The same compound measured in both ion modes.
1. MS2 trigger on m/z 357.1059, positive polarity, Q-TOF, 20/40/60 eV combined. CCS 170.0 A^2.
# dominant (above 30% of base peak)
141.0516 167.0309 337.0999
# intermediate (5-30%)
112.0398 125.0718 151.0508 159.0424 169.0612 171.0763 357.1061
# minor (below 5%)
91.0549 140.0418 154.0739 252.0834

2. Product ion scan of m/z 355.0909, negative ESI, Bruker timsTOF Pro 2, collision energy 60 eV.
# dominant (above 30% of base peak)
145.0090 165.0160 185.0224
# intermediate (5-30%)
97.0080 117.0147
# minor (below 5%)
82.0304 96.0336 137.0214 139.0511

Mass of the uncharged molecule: 356.0986 from 357.1059 as [M+H]+; 356.0982 from 355.0909 as [M-H]-.
Which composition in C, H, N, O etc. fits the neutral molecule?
C16H15F3N2O4
Fragment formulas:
from the [M+H]+ precursor, 337.0999 C16H15F2N2O4+, 171.0763 C7H11N2O3+, 169.0612 C7H9N2O3+, 159.0424 C8H6F3+, 151.0508 C7H7N2O2+
Write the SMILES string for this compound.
Cn1c(COC(=O)Cc2cccc(C(F)(F)F)c2)cc(=O)n(C)c1=O
